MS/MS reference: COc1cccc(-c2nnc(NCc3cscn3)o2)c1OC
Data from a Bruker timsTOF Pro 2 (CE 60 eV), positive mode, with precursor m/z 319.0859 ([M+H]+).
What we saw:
over 30% at m/z 92.050 / 98.007 [C4H4NS+] / 120.045 / 132.044 / 148.040 / 162.056.
5 to 30% at m/z 70.996 / 104.050 / 121.029 [C7H5O2+] / 122.036 / 134.060 / 144.045.
Ion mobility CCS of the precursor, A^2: 173.3
